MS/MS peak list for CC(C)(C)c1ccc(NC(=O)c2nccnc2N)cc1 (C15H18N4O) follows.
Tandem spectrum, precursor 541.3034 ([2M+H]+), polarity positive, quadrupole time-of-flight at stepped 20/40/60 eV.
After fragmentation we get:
271.156: 100, 94.040: 12, 253.145: 11, 122.035: 10, 215.093: 8
